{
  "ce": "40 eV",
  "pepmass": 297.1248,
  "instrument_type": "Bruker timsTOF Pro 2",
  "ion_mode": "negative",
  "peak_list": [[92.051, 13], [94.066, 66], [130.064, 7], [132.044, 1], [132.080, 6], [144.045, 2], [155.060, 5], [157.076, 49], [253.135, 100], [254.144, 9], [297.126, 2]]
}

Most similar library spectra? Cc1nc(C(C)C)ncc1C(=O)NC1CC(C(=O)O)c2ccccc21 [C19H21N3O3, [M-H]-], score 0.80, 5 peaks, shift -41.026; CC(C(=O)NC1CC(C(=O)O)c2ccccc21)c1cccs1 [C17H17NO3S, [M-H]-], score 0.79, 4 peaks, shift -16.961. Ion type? [M-H]-. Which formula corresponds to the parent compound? C17H18N2O3. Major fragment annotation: 253.135 C16H17N2O-, 157.076 C10H9N2-, 132.080 C9H10N-, 130.064 C9H8N-, 94.066 C6H8N-, 92.051 C6H6N-. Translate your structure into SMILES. N#CC1(C(=O)N2CCc3ccc(C(=O)O)cc3C2)CCCC1. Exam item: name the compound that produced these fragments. 2-(1-cyanocyclopentanecarbonyl)-1,2,3,4-tetrahydroisoquinoline-7-carboxylic acid.
